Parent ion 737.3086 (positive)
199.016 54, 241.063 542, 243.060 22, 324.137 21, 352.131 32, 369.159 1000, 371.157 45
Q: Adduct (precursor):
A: [2M+H]+
Q: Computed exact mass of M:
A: 368.1503
Q: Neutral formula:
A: C18H25ClN2O4
Q: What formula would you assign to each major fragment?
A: 352.131 C18H23ClNO4+; 241.063 C12H14ClO3+; 199.016 C9H8ClO3+
Q: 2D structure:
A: CCCOc1c(Cl)cc(C(=O)N2CCC(C)(C(N)=O)C2)cc1OCC
Q: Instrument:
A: Bruker timsTOF Pro 2
Q: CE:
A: 40 eV
Q: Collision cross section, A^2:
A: 261.4
